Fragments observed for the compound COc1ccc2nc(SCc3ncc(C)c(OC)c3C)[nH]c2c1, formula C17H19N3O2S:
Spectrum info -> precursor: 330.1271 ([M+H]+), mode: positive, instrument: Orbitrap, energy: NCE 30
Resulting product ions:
strong (>30%): 149.0709 [C8H9N2O+] 168.1019 182.0635 [C9H12NOS+]
medium (5-30%): 120.0807 [C8H10N+] 150.0913 [C9H12NO+] 151.0991 [C9H13NO+] 297.1472 330.1269 [C17H20N3O2S+]
weak (<5%): 136.0755 [C8H10NO+]
